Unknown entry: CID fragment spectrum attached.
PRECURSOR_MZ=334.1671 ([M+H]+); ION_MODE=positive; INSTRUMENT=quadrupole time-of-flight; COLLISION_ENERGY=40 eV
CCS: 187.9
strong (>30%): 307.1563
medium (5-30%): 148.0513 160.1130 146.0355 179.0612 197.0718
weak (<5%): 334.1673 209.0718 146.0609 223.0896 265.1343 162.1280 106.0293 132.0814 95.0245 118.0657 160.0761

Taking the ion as [M+H]+, the neutral mass is 334.1671 - 1.0073 = 333.1598 Da.
10 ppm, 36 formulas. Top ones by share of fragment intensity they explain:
C16H20FN5O2 -0.8 ppm, 94%
C11H21ClFN9 +1.7 ppm, 95%
C19H19N5O +2.6 ppm, 99%
C11H23N7O3S +4.5 ppm, 82%
C19H19N5O was retained as the molecular formula: +2.6 ppm, RDBE 13, best fragment agreement.
Main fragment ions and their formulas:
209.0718 C13H9N2O+, loss of C6H11N3
197.0718 C12H9N2O+, loss of C7H11N3
179.0612 C12H7N2+, loss of C7H13N3O
160.1130 C11H14N+, loss of C8H6N4O
Substructures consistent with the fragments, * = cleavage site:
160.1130 *N1CCCC(C)c2ccccc21
Formula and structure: C19H19N5O; C1(C)CCCN(C(=O)c2ccc(-n3cncn3)nc2)c2ccccc21
